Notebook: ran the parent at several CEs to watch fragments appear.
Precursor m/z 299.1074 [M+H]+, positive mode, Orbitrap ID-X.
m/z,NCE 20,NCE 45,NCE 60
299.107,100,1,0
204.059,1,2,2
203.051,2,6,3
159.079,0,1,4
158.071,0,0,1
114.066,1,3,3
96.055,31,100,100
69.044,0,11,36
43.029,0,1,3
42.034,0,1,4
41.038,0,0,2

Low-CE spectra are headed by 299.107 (C14H15N6S+); high-CE spectra are headed by 96.055 (C4H6N3+).
FRAGMENTS	96.055 C4H6N3+
FORMULA	C14H14N6S
SMILES	Cc1cc(SCc2cnn(C)n2)nc(-c2ccccn2)n1
